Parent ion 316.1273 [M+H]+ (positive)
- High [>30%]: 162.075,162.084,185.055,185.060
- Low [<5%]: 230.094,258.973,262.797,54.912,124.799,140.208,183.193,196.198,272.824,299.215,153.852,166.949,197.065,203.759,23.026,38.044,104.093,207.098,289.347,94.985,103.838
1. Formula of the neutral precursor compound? C14H16F3N3O2
2. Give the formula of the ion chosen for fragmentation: C14H17F3N3O2+
3. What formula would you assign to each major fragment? 230.094 C12H12N3O2+, 185.055 C10H8F3+
4. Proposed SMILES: NC(=O)NC(C)C(=O)NC1CC1c1ccccc1C(F)(F)F
5. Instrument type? Bruker timsTOF Pro 2
6. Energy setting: 40 eV
7. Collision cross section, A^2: 238.5
